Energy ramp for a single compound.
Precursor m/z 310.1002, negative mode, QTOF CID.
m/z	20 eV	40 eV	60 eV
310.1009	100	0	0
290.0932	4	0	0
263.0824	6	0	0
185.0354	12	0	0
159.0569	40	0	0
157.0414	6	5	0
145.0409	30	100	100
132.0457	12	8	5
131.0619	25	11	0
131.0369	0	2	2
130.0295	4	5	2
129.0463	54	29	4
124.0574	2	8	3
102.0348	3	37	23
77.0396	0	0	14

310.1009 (C17H13FN3O2-) rules the low-energy spectrum, and 145.0409 (C8H5N2O-) rules the high-energy one.
Q: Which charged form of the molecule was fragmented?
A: [M-H]-
Q: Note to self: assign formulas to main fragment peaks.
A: 185.0354 C10H5N2O2-, 159.0569 C9H7N2O-, 145.0409 C8H5N2O-, 132.0457 C8H6NO-, 131.0619 C8H7N2-, 129.0463 C8H5N2-, 102.0348 C7H4N-, 77.0396 C6H5-
Q: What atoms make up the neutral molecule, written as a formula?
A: C17H14FN3O2
Q: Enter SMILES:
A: Cc1cccc(NC(=O)Cn2ncc(=O)c3ccccc32)c1F
